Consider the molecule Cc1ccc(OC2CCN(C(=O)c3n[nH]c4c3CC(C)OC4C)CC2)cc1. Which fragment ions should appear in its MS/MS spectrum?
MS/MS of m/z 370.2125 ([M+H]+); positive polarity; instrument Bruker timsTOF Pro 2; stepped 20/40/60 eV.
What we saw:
> 30 %: 135.056,179.083,370.213 | 5–30 %: 84.082,208.109,262.156 | ≤ 5 %: 192.139
